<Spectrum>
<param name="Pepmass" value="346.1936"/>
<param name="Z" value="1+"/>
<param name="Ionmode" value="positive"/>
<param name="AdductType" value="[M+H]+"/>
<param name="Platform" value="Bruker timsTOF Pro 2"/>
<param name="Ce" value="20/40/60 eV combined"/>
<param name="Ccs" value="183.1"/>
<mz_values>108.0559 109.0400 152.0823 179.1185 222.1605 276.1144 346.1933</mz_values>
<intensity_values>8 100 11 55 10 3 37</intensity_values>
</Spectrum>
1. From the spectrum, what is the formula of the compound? C19H24FN3O2
2. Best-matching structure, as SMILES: CCC(CC)n1nc(C(=O)N2CCOc3ccc(F)cc3C2)cc1C
